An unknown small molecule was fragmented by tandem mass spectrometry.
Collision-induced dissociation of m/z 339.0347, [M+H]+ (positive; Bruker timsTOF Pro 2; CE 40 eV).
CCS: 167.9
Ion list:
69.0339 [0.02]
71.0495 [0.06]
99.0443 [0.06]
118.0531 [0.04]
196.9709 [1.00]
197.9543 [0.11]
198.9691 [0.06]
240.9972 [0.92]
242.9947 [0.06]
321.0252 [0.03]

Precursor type [M+H]+; M(neutral) = 339.0347 - 1.0073 = 338.0274 Da.
Allowing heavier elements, C14H15BrN2O3 fits at +2.4 ppm (RDBE 8).
Annotated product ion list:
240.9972 C9H10BrN2O+, loss of C5H6O2
197.9543 C7H5BrNO+, loss of C7H11NO2
196.9709 C7H6BrN2+, loss of C7H10O3
99.0443 C5H7O2+, loss of C9H9BrN2O
71.0495 C4H7O+, loss of C10H9BrN2O2
Matched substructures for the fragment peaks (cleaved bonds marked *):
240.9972 *Nc1cc(Br)ccc1C1=NCCO1
197.9543 *C(=O)Nc1cc(Br)ccc1*
99.0443 *C(=O)C1CCOC1
71.0495 *C1CCOC1
The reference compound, O=C(Nc1cc(Br)ccc1C1=NCCO1)C1CCOC1, has the formula C14H15BrN2O3.
